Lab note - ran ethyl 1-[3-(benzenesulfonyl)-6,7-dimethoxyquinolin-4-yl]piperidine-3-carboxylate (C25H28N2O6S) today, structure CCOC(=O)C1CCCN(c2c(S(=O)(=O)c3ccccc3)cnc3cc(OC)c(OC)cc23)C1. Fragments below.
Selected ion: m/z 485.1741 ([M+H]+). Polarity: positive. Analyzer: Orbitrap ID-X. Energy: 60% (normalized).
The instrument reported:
TALL:
189.0782 [C11H11NO2+] / 271.1443 [C16H19N2O2+] / 243.1126 [C14H15N2O2+]
MEDIUM:
202.0862 / 301.1190 [C16H17N2O4+] / 315.1344 [C17H19N2O4+] / 329.1493 [C18H21N2O4+] / 216.1017
